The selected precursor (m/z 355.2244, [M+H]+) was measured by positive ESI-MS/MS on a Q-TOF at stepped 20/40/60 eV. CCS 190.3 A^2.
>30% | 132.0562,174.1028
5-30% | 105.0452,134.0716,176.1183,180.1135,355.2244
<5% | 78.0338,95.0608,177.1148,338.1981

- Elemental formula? C19H26N6O
- Report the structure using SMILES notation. CC(C)n1ncc2cc(CNC3CCCOC3c3cnn(C)c3)cnc21
